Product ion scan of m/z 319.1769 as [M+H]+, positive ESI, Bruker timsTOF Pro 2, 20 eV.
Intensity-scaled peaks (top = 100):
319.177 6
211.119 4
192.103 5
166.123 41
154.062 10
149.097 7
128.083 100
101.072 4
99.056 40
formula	C16H22N4O3
smiles	Cc1ccc(OCC(C)NC(=O)NCCc2nc(C)no2)cc1
